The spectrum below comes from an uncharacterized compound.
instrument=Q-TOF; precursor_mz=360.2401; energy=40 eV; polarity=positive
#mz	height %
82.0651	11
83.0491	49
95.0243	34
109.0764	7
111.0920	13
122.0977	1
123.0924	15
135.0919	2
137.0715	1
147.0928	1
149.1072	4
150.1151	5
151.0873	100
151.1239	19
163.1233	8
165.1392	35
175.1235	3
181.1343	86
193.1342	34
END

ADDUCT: [M+H]+
FORMULA: C19H29N5O2
SMILES: Cc1nn(C)c(C)c1C1OCCC1CNC(=O)c1cnn(CC(C)C)c1
